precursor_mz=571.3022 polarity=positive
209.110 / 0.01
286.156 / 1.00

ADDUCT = [2M+H]+
FORMULA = C16H19N3O2
GROUPS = amide, pyridine, pyrrolidine
SMILES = Cc1noc(C)c1CC(=O)N1CCCC1c1ccncc1
INSTRUMENT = Bruker timsTOF Pro 2
COLLISION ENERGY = 40 eV
CCS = 229.3
